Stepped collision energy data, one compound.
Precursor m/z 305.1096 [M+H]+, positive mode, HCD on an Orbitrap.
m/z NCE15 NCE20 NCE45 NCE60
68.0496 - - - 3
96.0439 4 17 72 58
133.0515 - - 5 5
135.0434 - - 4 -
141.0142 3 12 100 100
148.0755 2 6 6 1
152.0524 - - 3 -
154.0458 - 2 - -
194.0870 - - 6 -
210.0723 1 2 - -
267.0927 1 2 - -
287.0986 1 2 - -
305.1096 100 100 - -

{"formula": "C16H14F2N2O2", "smiles": "O=C(c1c(F)cccc1F)N1CC(COc2cccnc2)C1"}
